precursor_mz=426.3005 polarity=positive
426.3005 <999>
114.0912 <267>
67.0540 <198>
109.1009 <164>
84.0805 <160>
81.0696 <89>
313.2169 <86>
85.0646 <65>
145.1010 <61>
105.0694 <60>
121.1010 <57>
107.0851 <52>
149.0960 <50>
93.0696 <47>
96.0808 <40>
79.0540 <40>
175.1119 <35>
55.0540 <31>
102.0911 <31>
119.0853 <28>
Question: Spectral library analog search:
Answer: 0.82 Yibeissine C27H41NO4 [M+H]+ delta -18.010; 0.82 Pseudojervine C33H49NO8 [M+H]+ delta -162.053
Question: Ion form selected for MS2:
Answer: [M+H]+
Question: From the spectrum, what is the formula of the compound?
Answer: C27H39NO3
Question: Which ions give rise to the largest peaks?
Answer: 114.0912 C6H12NO+, 109.1009 C8H13+, 67.0540 C5H7+
Question: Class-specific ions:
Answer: 84.0805 = tetrahydropyridinium (piperidine type)
Question: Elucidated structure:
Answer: CC1=C2C(=O)C3C(CC=C4CC(O)CCC43C)C2CCC12OC1CC(C)CNC1C2C
Question: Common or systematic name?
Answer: Jervine
Question: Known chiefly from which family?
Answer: Melanthiaceae
Question: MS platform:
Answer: Orbitrap ID-X
Question: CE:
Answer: stepped or merged NCE 20/45/60
